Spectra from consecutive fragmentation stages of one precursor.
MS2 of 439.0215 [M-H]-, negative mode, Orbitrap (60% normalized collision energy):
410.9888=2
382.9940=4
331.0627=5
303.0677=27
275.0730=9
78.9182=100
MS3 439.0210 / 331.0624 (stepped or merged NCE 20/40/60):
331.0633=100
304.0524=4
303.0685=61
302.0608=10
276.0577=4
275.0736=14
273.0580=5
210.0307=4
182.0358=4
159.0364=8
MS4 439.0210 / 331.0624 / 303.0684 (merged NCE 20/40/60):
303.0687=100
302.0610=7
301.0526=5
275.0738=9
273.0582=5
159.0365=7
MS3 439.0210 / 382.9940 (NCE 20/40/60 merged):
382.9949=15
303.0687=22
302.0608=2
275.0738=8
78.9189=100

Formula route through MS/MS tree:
C20H13BrFN4O2-, minus C2H5Br gives C18H8FN4O2-, minus CO gives C17H8FN4O-
C20H13BrFN4O2-, minus FH5O2 gives C20H8BrN4-
Which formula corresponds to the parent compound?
C20H14BrFN4O2
Deduced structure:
c1cc(F)ccc1-c1nc2cnc(Br)cn2c1Nc1ccc2c(c1)OCCO2
